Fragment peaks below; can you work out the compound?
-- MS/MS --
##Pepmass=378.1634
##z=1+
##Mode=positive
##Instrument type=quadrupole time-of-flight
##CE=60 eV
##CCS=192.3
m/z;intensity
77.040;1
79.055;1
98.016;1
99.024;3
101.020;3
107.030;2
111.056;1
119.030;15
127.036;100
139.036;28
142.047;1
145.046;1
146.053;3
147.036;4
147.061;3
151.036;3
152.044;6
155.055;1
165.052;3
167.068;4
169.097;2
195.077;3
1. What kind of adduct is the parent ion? [M+H]+
2. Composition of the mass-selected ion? C19H22F2N3O3+
3. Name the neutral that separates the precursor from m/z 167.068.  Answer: C9H13N3O3
4. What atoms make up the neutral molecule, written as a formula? C19H21F2N3O3
5. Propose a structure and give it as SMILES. O=C(NCC1(c2ccc(F)cc2F)CC1)Nc1cc(C2CCOCC2)on1
